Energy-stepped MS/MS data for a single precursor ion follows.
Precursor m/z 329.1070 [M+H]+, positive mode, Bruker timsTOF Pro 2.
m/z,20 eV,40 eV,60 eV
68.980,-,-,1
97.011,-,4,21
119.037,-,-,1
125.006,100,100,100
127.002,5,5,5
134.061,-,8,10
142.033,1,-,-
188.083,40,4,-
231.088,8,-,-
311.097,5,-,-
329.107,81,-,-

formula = C16H16N4O2S
smiles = COc1ccc(-c2nc(CNC(=O)c3ccc(C)s3)n[nH]2)cc1
